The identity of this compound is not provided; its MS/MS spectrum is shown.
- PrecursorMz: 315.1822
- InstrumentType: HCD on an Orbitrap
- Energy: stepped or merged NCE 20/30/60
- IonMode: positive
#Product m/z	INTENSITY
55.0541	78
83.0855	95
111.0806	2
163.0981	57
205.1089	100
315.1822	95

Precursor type [M+H]+; M(neutral) = 315.1822 - 1.0073 = 314.1749 Da.
Formula: C17H22N4O2, +2.1 ppm, RDBE 9 (one of 14 candidates at 5 ppm).
Main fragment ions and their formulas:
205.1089 C10H13N4O+, loss of C7H10O
163.0981 C8H11N4+, loss of C9H12O2
83.0855 C6H11+, loss of C11H12N4O2
55.0541 C4H7+, loss of C13H16N4O2
Here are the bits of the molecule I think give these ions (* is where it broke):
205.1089 *Nc1nc(C)cc(C)c1-c1noc(C)n1
83.0855 *C1CCCCC1
The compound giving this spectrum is N-[4,6-DIMETHYL-3-(5-METHYL-1,2,4-OXADIAZOL-3-YL)PYRIDIN-2-YL]CYCLOHEXANECARBOXAMIDE, C17H22N4O2, SMILES Cc1cc(C)c(-c2noc(C)n2)c(NC(=O)C2CCCCC2)n1.
